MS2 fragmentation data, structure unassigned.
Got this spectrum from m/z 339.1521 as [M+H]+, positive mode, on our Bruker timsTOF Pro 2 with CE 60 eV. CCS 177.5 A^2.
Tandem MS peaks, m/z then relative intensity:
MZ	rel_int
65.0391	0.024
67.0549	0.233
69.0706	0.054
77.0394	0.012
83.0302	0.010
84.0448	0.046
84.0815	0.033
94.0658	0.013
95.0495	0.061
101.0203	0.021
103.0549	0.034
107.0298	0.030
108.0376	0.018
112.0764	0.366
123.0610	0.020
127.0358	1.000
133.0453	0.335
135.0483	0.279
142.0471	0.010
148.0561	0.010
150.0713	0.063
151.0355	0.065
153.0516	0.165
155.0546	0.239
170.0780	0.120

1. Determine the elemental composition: C17H20F2N2O3
2. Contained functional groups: ester; methoxy; urea; benzene ring; aryl fluoride
3. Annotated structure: COC(=O)C1CCC(NC(=O)NC2CC2c2c(F)cccc2F)C1
